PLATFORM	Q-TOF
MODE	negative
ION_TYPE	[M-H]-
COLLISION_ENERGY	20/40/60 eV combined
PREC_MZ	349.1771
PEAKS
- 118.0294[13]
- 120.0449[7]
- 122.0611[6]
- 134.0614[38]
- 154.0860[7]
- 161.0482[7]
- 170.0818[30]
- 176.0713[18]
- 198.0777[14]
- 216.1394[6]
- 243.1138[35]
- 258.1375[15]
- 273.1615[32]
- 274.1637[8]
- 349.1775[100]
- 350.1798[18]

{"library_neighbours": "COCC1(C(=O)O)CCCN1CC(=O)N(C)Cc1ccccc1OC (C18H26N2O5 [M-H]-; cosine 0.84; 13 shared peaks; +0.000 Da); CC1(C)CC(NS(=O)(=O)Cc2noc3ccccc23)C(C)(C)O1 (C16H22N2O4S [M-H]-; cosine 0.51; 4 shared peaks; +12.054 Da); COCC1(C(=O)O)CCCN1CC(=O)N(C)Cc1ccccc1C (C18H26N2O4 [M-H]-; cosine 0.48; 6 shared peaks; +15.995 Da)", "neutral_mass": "350.1842", "candidate_formulas": "C14H22F4N6 (+0.5 ppm), C18H26N2O5 (+0.6 ppm), C15H27FN2O6 (-2.7 ppm), C14H30N4O2S2 (+9.6 ppm); 43 CHNOPSFCl formulas within 10 ppm", "formula": "C18H26N2O5", "fragments": "273.1615 C16H21N2O2-, 243.1138 C14H15N2O2-, 198.0777 C9H12NO4-, 176.0713 C10H10NO2-, 170.0818 C8H12NO3-, 161.0482 C9H7NO2-, 134.0614 C8H8NO-, 120.0449 C7H6NO-", "smiles": "C(=O)(O)C1(COC)CCCN1CC(=O)N(C)Cc1ccc(OC)cc1", "name": "2-(methoxymethyl)-1-({[(4-methoxyphenyl)methyl](methyl)carbamoyl}methyl)pyrrolidine-2-carboxylic acid"}
